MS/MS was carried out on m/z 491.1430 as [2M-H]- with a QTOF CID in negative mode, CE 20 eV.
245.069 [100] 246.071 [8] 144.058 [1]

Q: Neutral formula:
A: C11H10N4O3
Q: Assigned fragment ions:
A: 245.069 C11H9N4O3-
Q: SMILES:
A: O=C(O)CNC(=O)c1cnn(-c2cccnc2)c1
